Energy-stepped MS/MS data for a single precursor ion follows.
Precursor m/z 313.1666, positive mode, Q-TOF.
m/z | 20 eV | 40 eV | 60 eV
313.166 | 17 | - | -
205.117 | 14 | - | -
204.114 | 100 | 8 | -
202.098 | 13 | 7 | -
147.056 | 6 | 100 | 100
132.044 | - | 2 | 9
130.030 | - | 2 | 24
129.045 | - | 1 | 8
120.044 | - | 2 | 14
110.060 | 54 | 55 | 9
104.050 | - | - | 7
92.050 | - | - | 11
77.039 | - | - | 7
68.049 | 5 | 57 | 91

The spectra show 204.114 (C11H14N3O+) as the strongest signal at low energy, with 147.056 (C8H7N2O+) taking its place at high energy.
What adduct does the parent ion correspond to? [M+H]+. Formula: C17H20N4O2. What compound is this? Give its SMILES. CCN(Cc1nc2ccccc2c(=O)[nH]1)Cc1c(C)noc1C.
